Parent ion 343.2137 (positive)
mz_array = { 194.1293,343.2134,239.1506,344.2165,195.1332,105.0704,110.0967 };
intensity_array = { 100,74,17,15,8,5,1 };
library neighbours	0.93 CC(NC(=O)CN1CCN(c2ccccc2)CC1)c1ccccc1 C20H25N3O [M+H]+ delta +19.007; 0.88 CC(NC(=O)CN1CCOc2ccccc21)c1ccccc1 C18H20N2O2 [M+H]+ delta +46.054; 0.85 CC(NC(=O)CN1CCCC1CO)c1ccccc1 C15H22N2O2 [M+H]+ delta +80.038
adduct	[M+H]+
candidate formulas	C16H27FN4O3 (-0.9 ppm), C19H26N4O2 (+2.5 ppm), C15H31FO7 (+3.0 ppm), C16H30ClF3N2 (+4.3 ppm); 33 CHNOPSFCl formulas within 10 ppm
formula	C19H26N4O2
name	2-[3-(3-methyl-1,2,4-oxadiazol-5-yl)piperidin-1-yl]-N-(1-phenylethyl)propanamide
smiles	Cc1noc(C2CCCN(C(C)C(=O)NC(C)c3ccccc3)C2)n1
instrument	Bruker timsTOF Pro 2
collision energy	20 eV
ccs	185.0
